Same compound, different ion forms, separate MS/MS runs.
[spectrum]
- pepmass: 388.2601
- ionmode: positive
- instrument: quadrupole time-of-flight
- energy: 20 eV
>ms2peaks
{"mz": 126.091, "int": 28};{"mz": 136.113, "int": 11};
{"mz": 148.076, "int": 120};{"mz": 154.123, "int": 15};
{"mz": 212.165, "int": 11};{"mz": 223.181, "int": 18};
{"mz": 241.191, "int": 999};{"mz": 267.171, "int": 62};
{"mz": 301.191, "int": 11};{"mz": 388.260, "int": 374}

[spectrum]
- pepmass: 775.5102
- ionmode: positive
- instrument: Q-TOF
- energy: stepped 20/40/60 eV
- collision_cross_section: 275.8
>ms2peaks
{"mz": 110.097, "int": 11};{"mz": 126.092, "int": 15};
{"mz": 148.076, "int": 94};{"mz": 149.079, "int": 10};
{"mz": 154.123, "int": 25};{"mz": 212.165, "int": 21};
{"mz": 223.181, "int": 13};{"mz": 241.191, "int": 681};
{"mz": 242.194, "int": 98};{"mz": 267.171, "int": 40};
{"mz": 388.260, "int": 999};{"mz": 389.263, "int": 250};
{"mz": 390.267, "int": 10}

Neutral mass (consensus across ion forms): 387.2528 from 388.2601 as [M+H]+; 387.2515 from 775.5102 as [2M+H]+
FORMULA	C22H33N3O3
FRAGMENTS	from the [2M+H]+ precursor, 388.260 C22H34N3O3+, 267.171 C14H23N2O3+, 241.191 C13H25N2O2+, 148.076 C9H10NO+
SMILES	CC(C)C(=O)NC1CCOC2(CCN(C(=O)c3cc4c([nH]3)CCCC4)CC2)C1
